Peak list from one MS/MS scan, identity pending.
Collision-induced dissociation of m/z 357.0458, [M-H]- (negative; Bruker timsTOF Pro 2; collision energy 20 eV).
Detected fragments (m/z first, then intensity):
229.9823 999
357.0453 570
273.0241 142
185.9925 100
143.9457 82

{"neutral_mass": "358.0528", "precursor_ion": "C14H18BrN2O4-", "fragments": "273.0241 C10H14BrN2O2-; 185.9925 C7H9BrN-; 143.9457 C4H3BrN-", "formula": "C14H19BrN2O4", "rdbe": "6", "groups": "carboxylic acid, amide, morpholine, aryl bromide", "smiles": "CC(C)n1cc(Br)cc1C(=O)N1CCOC(CC(=O)O)C1"}
